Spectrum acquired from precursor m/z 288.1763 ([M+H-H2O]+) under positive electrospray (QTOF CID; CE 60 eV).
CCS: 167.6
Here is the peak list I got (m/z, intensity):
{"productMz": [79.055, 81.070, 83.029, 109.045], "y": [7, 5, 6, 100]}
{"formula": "C18H24FNO2", "groups": "amide, alcohol, benzene ring, aryl fluoride", "smiles": "O=C(NCC1CCCC1O)C1(c2cccc(F)c2)CCCC1"}
